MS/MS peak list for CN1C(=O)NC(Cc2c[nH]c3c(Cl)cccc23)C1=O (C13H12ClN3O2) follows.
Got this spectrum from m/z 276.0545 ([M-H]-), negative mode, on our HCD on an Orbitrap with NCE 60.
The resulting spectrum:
41.998 : 1.00
85.040 : 0.03
113.035 : 0.46
